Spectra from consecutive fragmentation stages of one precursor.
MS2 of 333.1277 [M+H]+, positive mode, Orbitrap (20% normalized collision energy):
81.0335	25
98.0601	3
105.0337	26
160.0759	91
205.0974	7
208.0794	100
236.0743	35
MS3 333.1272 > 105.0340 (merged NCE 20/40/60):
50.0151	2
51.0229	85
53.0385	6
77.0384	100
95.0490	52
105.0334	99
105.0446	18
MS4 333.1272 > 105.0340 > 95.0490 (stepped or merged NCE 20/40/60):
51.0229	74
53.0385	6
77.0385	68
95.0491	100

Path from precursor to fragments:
C17H21N2O3S+ -(C10H16N2O2S)-> C7H5O+
MolecularFormula:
C17H20N2O3S
Give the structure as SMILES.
CSCCC(NC(=O)c1ccccc1)C(=O)NCc1ccco1
Identified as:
N-[1-{[(2-furylmethyl)amino]carbonyl}-3-(methylsulfanyl)propyl]benzamide
